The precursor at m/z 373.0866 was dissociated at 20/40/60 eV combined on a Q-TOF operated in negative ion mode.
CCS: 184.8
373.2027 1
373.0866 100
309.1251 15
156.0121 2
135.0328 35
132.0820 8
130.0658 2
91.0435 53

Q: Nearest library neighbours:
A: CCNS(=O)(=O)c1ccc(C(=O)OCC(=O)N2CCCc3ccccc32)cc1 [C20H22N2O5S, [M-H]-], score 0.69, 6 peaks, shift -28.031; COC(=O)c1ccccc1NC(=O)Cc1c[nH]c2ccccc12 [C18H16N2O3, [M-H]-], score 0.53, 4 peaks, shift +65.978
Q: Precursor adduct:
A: [M-H]-
Q: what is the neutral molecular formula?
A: C18H18N2O5S
Q: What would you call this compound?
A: 2-oxo-2-(1,2,3,4-tetrahydroquinolin-1-yl)ethyl 4-sulfamoylbenzoate
Q: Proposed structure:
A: c1ccc2c(c1)CCCN2C(=O)COC(=O)c1ccc(S(N)(=O)=O)cc1
